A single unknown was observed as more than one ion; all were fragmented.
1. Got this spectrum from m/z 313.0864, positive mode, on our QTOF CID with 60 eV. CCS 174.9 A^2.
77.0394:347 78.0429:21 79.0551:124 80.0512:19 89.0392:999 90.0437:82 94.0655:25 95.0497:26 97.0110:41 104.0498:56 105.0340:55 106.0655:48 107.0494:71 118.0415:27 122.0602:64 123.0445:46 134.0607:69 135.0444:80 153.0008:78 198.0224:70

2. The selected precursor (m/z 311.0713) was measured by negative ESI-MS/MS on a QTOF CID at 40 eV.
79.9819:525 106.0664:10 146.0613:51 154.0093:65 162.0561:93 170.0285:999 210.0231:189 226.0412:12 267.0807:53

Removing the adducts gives 312.0791 from 313.0864 as [M+H]+; 312.0786 from 311.0713 as [M-H]-.
Write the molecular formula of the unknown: C13H16N2O5S
Which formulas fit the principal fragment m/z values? from the [M-H]- precursor, 267.0807 C12H15N2O3S-, 210.0231 C9H8NO3S-, 170.0285 C7H8NO2S-, 154.0093 C7H6O2S-, 79.9819 H2NO2S-
Predicted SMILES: Cc1cc(C(=O)N2CCC(C(=O)O)C2)ccc1S(N)(=O)=O
